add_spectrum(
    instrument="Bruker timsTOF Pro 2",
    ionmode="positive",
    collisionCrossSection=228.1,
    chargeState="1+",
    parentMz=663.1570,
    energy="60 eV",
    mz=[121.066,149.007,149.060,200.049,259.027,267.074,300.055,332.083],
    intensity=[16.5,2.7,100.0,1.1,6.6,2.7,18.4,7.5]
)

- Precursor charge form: [2M+H]+
- State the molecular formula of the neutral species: C14H13N5O3S
- Molecular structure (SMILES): COC(=O)c1ccc(CSc2nnc3nc(O)c(C)nn23)cc1
